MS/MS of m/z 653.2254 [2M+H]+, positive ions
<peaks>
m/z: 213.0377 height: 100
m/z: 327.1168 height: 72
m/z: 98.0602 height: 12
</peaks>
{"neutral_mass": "326.1089", "formula": "C18H18N2O2S", "groups": "amide; lactam; benzene ring", "smiles": "CN1CC(NC(=O)c2ccccc2Sc2ccccc2)CC1=O", "instrument": "Bruker timsTOF Pro 2", "collision_energy": "20/40/60 eV combined", "ccs": "242.7"}
